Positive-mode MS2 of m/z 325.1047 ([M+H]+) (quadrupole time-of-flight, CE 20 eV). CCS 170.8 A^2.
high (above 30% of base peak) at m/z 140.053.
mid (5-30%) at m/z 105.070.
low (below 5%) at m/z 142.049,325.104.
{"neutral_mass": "324.0966", "candidate_formulas": "C12H21O8P (+0.1 ppm), C15H20N2O2S2 (+2.5 ppm), C11H16F3N4O2P (+3.5 ppm), C13H22FO4PS (+4.3 ppm), C20H20S2 (-9.9 ppm); 72 CHNOPSFCl formulas within 10 ppm", "formula": "C15H20N2O2S2", "fragments": "140.053 C7H10NS+, 105.070 C8H9+", "groups": "sulfonamide; benzene ring; thiazole", "name": "N-[2-(4-methyl-1,3-thiazol-2-yl)propan-2-yl]-1-(3-methylphenyl)methanesulfonamide", "smiles": "Cc1cccc(CS(=O)(=O)NC(C)(C)c2nc(C)cs2)c1"}
